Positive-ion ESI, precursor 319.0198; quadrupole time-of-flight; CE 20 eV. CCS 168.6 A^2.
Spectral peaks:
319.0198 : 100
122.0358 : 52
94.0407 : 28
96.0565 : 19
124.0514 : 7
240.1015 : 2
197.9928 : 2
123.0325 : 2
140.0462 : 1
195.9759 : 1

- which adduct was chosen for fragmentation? [M+H]+
- Neutral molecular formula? C13H11BrN4O
- Substructures: amide, aniline nitrogen, benzene ring, aryl bromide
- Connectivity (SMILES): n1ccnc(C(=O)N2CCc3cc(Br)ccc32)c1N
